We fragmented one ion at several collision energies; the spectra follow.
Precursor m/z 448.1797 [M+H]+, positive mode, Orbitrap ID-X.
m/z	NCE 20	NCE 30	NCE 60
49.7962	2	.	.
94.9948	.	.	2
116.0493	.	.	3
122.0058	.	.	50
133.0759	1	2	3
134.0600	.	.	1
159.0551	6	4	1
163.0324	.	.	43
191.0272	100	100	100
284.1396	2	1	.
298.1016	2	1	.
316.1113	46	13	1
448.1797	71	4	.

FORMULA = C24H25N5O2S
SMILES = Cc1ccccc1-c1noc(CC2CCCN(C(=O)c3cc(-c4cccs4)nn3C)C2)n1
